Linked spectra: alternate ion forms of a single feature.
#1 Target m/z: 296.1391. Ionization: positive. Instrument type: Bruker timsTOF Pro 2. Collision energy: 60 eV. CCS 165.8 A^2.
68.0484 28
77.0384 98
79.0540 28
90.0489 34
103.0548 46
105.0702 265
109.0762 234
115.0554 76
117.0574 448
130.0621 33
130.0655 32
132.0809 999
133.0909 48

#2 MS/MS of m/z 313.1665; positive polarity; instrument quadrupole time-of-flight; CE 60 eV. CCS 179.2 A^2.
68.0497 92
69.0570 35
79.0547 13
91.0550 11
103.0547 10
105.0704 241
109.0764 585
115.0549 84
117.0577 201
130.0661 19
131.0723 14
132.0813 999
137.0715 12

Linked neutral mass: 312.1584 from 296.1391 as [M+H-NH3]+, 312.1592 from 313.1665 as [M+H]+
Formula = C17H20N4O2
Fragments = from the [M+H-NH3]+ precursor, 132.0809 C9H10N+; 117.0574 C8H7N+; 109.0762 C6H9N2+; 105.0702 C8H9+; 77.0384 C6H5+
Smiles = c1(C)[nH]nc(C)c1CC(=O)N1CCc2ccccc2C1C(N)=O
Name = 2-[2-(3,5-dimethyl-1H-pyrazol-4-yl)acetyl]-1,2,3,4-tetrahydroisoquinoline-1-carboxamide
